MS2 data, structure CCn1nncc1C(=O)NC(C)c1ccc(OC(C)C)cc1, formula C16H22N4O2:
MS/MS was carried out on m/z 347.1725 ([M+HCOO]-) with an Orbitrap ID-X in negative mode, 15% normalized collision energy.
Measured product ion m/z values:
301.167; 100
61.988; 6
44.998; 5
68.050; 4
96.056; 2
